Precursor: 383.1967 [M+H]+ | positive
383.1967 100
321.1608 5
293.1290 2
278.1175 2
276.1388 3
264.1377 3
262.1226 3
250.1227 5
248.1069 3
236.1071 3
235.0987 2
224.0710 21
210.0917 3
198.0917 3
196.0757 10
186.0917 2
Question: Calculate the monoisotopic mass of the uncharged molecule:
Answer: 382.1893
Question: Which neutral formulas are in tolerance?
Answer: C22H26N2O4 (+0.4 ppm), C17H29F3N2O2S (-2.0 ppm), C15H23F5N6 (-2.6 ppm); 34 CHNOPSFCl formulas within 5 ppm
Question: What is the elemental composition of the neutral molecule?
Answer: C22H26N2O4
Question: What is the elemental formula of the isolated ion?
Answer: C22H27N2O4+
Question: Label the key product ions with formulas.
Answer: 321.1608 C20H21N2O2+; 264.1377 C18H18NO+; 250.1227 C17H16NO+; 210.0917 C14H12NO+; 198.0917 C13H12NO+; 196.0757 C13H10NO+
Question: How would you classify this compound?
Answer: Alkaloids and derivatives > Corynanthean-type alkaloids
Question: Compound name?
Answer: Nerbobscurine
Question: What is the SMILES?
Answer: C1(=CC)CN2CCC34C(=Nc5ccc(OC)cc53)C2CC1C4(CO)C(=O)OC
Question: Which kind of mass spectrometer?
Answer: Orbitrap ID-X
Question: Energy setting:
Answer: merged NCE 20/45/60
